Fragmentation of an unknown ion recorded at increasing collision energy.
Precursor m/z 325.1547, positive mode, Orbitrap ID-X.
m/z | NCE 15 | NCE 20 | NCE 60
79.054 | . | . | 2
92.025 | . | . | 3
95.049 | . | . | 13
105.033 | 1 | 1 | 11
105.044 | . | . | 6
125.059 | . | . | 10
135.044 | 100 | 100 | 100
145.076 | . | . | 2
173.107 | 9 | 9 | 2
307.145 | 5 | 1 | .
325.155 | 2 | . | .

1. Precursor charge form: [M+H]+
2. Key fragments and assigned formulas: 135.044 C8H7O2+, 105.033 C7H5O+, 95.049 C6H7O+
3. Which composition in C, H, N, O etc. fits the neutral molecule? C19H20N2O3
4. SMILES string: c1cccc(C2(O)CC(CC)=NN2C(=O)c2ccc(OC)cc2)c1
